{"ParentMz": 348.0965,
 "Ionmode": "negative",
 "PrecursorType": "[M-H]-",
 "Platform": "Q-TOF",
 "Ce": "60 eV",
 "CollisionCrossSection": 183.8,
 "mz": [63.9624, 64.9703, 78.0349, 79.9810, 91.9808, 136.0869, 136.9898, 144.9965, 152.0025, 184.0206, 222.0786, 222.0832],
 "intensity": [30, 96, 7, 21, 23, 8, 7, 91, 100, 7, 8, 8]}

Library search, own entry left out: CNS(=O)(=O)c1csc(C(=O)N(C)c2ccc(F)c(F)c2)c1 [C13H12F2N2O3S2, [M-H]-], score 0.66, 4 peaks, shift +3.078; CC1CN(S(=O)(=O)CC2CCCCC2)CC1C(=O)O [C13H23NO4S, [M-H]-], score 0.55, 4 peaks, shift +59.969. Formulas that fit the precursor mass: C14H21ClFN3O2S (+3.1 ppm), C13H16N7O3P (-4.1 ppm), C12H25Cl2NO6 (-6.1 ppm), C12H20F4NO4P (-8.1 ppm); 86 CHNOPSFCl formulas within 10 ppm. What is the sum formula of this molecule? C14H21ClFN3O2S. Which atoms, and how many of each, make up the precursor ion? C14H20ClFN3O2S-. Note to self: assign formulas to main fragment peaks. 144.9965 C5H3ClFN2-; 64.9703 HO2S-; 63.9624 O2S-. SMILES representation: CC(C)S(=O)(=O)NCC1CCCN(c2ncc(Cl)cc2F)C1.
